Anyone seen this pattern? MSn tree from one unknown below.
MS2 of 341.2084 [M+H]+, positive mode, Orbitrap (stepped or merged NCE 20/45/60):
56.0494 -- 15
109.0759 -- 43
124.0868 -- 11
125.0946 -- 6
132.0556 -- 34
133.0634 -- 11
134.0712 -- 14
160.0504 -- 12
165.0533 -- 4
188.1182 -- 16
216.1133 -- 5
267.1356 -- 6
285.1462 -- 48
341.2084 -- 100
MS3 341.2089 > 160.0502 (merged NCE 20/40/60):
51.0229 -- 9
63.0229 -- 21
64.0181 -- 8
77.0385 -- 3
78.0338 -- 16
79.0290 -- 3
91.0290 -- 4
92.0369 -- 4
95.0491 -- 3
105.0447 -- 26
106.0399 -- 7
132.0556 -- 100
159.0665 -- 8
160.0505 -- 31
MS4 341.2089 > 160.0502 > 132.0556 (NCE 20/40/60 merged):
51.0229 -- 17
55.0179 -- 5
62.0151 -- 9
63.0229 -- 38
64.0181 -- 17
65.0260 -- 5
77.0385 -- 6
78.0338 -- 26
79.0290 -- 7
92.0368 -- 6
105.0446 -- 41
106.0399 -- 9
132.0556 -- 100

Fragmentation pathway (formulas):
C18H25N6O+ -(C10H19N3)-> C8H6N3O+ -(CO)-> C7H6N3+
Formula	C18H24N6O
Smiles	CCC(C)n1ncc2c(C(=O)Nc3c(C)nn(C)c3C)cc(C)nc21
